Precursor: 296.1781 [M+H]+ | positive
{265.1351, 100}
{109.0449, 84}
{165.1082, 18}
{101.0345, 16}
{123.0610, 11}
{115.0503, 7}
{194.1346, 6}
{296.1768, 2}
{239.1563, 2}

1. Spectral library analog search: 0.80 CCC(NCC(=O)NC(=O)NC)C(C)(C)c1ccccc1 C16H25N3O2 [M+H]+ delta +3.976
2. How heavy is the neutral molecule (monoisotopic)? 295.1696
3. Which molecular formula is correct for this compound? C15H22FN3O2
4. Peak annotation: 265.1351 C14H18FN2O2+; 165.1082 C11H14F+; 123.0610 C8H8F+; 109.0449 C7H6F+; 101.0345 C3H5N2O2+
5. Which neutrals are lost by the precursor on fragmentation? CH5N (methylamine) to 265.1351
6. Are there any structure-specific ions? 109.0449 = fluorobenzyl
7. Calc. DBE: 6
8. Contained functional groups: amide; imide; secondary amine; urea; benzene ring; aryl fluoride
9. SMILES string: CNC(=O)NC(=O)CNC(Cc1ccc(F)cc1)C(C)C
10. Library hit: 1-(2-{[1-(4-fluorophenyl)-3-methylbutan-2-yl]amino}acetyl)-3-methylurea
11. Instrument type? Bruker timsTOF Pro 2
12. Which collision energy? 20 eV
